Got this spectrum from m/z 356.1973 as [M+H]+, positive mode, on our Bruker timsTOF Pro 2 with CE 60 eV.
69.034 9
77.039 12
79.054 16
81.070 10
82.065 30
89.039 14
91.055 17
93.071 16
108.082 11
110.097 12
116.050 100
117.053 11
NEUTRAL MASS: 355.1896
CANDIDATE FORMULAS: C20H25N3O3 (+1.2 ppm), C15H34ClN3S2 (+4.9 ppm), C10H23F6N7 (-5.3 ppm); 43 CHNOPSFCl formulas within 10 ppm
FORMULA: C20H25N3O3
DIAGNOSTIC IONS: 91.055 = benzyl/tropylium, 77.039 = phenyl
RDBE: 10
GROUPS: amide; nitrile; benzene ring; piperidine
SMILES: N#Cc1cccc(CC(=O)N2CCC(CC3OCCC3C(N)=O)CC2)c1
NAME: (2R,3R)-2-({1-[2-(3-cyanophenyl)acetyl]piperidin-4-yl}methyl)oxolane-3-carboxamide
